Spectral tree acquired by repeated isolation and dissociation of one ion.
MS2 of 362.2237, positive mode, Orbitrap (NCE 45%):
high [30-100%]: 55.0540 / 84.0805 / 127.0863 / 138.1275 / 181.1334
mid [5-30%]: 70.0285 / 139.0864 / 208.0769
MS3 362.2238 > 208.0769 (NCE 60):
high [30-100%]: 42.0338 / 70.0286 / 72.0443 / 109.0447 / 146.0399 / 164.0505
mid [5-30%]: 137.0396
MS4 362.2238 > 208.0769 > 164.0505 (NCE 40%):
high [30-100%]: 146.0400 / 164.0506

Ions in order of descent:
C20H29FN3O2+ -(C9H18N2)-> C11H11FNO2+ -(C2H4O)-> C9H7FNO+
adduct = [M+H]+
formula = C20H28FN3O2
smiles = Fc1cccc(C2CN(C(=O)NC3CCN(CC4CC4)CC3)CCO2)c1
